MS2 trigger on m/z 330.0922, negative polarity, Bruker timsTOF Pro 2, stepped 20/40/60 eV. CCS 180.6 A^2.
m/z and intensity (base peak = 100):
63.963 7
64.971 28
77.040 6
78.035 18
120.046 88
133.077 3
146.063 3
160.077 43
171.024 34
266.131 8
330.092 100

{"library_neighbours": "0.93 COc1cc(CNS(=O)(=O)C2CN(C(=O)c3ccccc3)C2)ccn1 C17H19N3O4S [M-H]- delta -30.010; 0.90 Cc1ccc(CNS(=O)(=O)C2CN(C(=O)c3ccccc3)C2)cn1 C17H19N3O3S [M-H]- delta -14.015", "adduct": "[M-H]-", "neutral_mass": "331.0991", "candidate_formulas": "C9H17N9OS2 (-0.8 ppm), C16H17N3O3S (+1.3 ppm), C19H13F4N (+3.2 ppm), C15H22ClNO3S (-4.3 ppm); 66 CHNOPSFCl formulas within 10 ppm", "formula": "C16H17N3O3S", "rdbe": "10", "smiles": "O=S(=O)(NCc1cccnc1)C1CN(C(=O)c2ccccc2)C1"}
